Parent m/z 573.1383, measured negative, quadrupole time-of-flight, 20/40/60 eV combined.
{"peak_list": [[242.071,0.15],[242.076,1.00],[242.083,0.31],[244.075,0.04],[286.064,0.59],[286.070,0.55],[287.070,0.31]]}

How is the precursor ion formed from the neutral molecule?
[2M-H]-
Molecular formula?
C14H13N3O2S
Which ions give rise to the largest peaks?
242.076 C13H12N3S-
Index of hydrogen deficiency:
10
Can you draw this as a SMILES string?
CC(C)n1ncc2c(C(=O)O)cc(-c3cccs3)nc21
